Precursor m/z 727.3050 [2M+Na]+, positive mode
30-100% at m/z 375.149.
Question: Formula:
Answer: C21H21FN2O2
Question: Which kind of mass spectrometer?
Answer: Bruker timsTOF Pro 2
Question: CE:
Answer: 40 eV
Question: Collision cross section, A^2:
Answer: 262.2
